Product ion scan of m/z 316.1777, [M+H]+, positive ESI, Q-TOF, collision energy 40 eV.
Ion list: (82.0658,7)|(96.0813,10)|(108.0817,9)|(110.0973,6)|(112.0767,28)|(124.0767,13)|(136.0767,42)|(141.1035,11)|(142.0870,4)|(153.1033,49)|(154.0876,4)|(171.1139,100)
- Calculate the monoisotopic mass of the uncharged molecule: 315.1695
- Which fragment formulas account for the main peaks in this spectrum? 171.1139 C8H15N2O2+, 153.1033 C8H13N2O+, 141.1035 C7H13N2O+, 136.0767 C8H10NO+, 124.0767 C7H10NO+, 112.0767 C6H10NO+, 108.0817 C7H10N+, 96.0813 C6H10N+
- Formula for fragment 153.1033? C8H13N2O+
- What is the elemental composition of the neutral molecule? C16H21N5O2
- Total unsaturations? 9
- Structural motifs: amide; alcohol; tertiary amine; benzene ring; piperidine
- Report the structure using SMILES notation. NC(=O)CC1(O)CCCN(Cc2nncn2-c2ccccc2)C1
